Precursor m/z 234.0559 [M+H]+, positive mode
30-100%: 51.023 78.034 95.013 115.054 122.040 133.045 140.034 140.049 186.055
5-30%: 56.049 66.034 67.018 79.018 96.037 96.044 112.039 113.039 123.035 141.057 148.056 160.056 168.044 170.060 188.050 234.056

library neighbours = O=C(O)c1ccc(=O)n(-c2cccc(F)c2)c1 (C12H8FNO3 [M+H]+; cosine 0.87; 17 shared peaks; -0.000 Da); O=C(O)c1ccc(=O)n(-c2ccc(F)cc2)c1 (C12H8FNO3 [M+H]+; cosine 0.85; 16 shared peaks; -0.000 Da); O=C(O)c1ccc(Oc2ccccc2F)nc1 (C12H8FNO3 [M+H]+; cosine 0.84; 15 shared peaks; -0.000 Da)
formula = C12H8FNO3
fragments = 140.049 C10H6N+, 140.034 C6H6NO3+, 78.034 C5H4N+
smiles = O=C(O)c1ccc(=O)n(-c2ccccc2F)c1
instrument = Orbitrap ID-X
collision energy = NCE 60%
